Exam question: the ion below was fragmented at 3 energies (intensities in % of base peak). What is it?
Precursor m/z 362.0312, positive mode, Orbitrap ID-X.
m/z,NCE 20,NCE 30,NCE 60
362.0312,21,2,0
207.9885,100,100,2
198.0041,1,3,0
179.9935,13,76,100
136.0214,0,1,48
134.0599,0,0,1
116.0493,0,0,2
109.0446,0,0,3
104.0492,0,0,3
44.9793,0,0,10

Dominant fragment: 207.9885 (C9H6NOS2+) at low energy, 179.9935 (C8H6NS2+) at high energy.
- Which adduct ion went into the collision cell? [M+H]+
- Which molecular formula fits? C17H12FNO3S2
- Top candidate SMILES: O=C(CSc1nc2ccccc2s1)OCC(=O)c1ccc(F)cc1
